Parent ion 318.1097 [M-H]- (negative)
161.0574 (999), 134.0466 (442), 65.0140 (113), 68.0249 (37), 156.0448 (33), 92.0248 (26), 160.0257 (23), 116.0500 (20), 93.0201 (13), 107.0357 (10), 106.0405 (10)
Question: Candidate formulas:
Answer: C16H21N3S2 (-2.2 ppm), C16H13N7O (-3.7 ppm), C10H17F4N3O4 (+4.6 ppm), C13H22NO6P (-4.7 ppm); 25 CHNOPSFCl formulas within 5 ppm
Question: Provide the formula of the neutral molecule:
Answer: C16H13N7O
Question: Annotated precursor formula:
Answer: C16H12N7O-
Question: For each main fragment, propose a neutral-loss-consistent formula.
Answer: 161.0574 C6H5N6-, 156.0448 C10H6NO-, 68.0249 C2H2N3-
Question: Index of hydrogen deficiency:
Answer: 14
Question: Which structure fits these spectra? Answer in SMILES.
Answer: O=C(Cn1ccc2ccccc21)Nc1cc(-n2cncn2)ncn1
Question: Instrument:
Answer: Orbitrap ID-X
Question: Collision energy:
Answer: 60% (normalized)
